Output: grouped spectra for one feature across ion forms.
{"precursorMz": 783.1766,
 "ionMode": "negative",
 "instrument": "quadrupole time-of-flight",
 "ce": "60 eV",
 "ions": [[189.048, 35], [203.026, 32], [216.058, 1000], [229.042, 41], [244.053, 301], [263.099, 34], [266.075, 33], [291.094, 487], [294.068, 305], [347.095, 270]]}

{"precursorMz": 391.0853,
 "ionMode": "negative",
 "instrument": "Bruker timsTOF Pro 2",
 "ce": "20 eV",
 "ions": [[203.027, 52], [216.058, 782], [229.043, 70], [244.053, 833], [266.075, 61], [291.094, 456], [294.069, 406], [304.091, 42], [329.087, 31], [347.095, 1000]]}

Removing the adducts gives 392.0919 from 783.1766 as [2M-H]-, 392.0926 from 391.0853 as [M-H]-.
Question: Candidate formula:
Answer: C20H13FN4O4
Question: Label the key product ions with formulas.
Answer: from the [2M-H]- precursor, 347.095 C19H12FN4O2-; 294.068 C16H9FN3O2-
Question: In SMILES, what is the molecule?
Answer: O=C1CCC2(C(=O)O)N1c1ccc(F)cc1-c1nc(=O)c(-c3ccccc3)nn12
